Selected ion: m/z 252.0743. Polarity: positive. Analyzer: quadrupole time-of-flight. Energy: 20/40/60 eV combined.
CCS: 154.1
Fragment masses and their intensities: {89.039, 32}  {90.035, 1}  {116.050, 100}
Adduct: [M+H]+
Formula: C12H8F3N3
Smiles: N#Cc1ccc(Cn2ccc(C(F)(F)F)n2)cc1
